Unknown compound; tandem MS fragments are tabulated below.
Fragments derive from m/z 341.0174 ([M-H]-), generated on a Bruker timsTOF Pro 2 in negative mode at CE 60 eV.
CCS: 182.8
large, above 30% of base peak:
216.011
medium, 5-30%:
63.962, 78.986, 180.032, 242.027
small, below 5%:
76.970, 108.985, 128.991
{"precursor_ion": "C14H11ClFN2O3S-", "formula": "C14H12ClFN2O3S", "smiles": "CS(=O)(=O)Nc1ccc(NC(=O)c2ccc(Cl)cc2F)cc1"}
